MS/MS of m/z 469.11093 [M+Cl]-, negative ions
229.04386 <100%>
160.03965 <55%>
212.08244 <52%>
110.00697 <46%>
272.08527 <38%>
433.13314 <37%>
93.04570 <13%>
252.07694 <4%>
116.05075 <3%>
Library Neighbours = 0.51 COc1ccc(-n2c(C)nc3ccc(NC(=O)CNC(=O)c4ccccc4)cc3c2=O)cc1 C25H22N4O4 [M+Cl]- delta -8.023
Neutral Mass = 434.1413
Formula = C23H22N4O3S
Fragments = 433.13314 C23H21N4O3S-; 229.04386 C12H9N2OS-; 160.03965 C9H6NO2-; 110.00697 C5H4NS-; 93.04570 C5H5N2-
Name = N-PHENYL-6-({2-[2-(PHENYLFORMAMIDO)ACETAMIDO]ETHYL}SULFANYL)PYRIDINE-3-CARBOXAMIDE
Smiles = O=C(CNC(=O)c1ccccc1)NCCSc1ccc(C(=O)Nc2ccccc2)cn1
Instrument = Orbitrap ID-X
Collision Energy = NCE 20/30/60 merged
